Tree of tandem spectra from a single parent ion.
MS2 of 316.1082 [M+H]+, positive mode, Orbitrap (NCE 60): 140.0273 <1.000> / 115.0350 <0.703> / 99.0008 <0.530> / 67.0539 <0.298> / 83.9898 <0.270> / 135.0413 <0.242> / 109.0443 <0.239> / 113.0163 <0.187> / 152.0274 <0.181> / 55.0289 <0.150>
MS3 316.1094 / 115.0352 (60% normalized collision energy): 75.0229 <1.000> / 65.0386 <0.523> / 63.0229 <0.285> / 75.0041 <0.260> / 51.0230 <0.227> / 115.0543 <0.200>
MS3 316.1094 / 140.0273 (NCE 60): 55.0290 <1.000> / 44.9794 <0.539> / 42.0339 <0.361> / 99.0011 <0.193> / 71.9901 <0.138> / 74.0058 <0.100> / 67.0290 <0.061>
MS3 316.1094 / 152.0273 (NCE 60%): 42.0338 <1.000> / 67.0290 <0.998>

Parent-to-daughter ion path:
C14H17F3N3S+, minus C8H12FN3S gives C6H5F2+
C14H17F3N3S+, minus C9H11F3 gives C5H6N3S+
C14H17F3N3S+, minus C8H11F3 gives C6H6N3S+
Proposed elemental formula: C14H16F3N3S
Elucidated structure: Cc1nsc(N2CCC(C(F)(F)F)C3(CCC3)C2)c1C#N
